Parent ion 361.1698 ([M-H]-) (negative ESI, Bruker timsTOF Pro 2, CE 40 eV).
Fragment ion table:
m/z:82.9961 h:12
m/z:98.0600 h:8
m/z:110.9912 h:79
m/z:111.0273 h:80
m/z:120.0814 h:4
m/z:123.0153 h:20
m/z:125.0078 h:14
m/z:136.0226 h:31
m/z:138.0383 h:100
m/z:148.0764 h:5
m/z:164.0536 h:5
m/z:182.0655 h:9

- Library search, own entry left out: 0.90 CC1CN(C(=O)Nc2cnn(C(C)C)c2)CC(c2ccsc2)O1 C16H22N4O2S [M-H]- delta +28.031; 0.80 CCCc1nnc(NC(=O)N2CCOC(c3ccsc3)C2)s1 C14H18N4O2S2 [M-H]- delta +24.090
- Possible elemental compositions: C15H30ClF3N2S (+0.1 ppm), C18H26N4O2S (-1.6 ppm), C16H25F3N4S (+5.2 ppm), C13H21F3N8O (-5.4 ppm), C10H27FN6O5S (+6.4 ppm); 61 CHNOPSFCl formulas within 10 ppm
- Candidate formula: C18H26N4O2S
- Precursor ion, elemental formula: C18H25N4O2S-
- functional_groups: urea; morpholine; thiophene; pyrazole
- Structure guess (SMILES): CCC(C)n1ncc(NC(=O)N2CC(C)OC(c3ccsc3)C2)c1C
